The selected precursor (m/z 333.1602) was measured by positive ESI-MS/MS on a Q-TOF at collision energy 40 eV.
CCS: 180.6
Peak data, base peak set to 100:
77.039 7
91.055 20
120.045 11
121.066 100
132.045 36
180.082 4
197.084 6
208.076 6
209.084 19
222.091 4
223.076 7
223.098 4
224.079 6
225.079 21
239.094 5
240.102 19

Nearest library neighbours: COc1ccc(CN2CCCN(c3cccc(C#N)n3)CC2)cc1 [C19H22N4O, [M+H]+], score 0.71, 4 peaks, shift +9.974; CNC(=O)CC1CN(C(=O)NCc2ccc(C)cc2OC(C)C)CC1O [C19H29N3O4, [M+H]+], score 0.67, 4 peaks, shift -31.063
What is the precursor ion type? [M+H]+
What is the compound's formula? C21H20N2O2
State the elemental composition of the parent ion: C21H21N2O2+
Which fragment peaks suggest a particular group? 91.055 = benzyl/tropylium; 77.039 = phenyl
What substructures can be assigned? amide, methoxy, aniline nitrogen, benzene ring
Suggested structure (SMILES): COc1cccc(CNc2ccccc2C(=O)Nc2ccccc2)c1
